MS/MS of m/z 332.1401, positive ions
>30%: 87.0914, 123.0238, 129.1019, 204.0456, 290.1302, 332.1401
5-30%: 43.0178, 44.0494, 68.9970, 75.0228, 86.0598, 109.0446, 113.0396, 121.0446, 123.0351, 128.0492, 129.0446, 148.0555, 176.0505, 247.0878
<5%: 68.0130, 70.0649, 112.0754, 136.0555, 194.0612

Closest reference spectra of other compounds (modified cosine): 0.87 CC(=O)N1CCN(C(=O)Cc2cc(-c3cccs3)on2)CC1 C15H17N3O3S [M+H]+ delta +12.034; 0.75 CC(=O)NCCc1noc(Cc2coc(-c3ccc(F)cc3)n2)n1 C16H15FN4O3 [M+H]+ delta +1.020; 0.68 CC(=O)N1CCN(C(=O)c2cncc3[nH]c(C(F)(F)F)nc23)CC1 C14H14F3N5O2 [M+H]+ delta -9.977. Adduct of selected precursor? [M+H]+. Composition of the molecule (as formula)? C17H18FN3O3. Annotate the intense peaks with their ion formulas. 290.1302 C15H17FN3O2+; 204.0456 C11H7FNO2+; 148.0555 C9H7FN+; 129.1019 C6H13N2O+; 109.0446 C7H6F+; 87.0914 C4H11N2+; 75.0228 C6H3+; 44.0494 C2H6N+. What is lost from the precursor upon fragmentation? C2H2O (ketene) to 290.1302. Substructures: amide; benzene ring; piperazine; aryl fluoride. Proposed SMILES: CC(=O)N1CCN(C(=O)Cc2cc(-c3ccc(F)cc3)on2)CC1. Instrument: Orbitrap ID-X, MSn scans merged into one pseudo-MS2. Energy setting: stepped or merged NCE 20/30/40/60.
